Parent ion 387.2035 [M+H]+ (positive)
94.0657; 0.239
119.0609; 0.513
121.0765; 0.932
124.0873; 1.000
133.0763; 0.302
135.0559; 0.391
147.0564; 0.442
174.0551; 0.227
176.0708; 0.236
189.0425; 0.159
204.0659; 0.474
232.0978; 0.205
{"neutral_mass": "386.1954", "formula": "C20H26N4O4", "smiles": "C1(C(=O)Nc2ccc(OCC)c(OC)c2)CCC(=O)N(C)C1c1cnn(C)c1", "instrument": "Bruker timsTOF Pro 2", "collision_energy": "60 eV", "ccs": "197.5"}
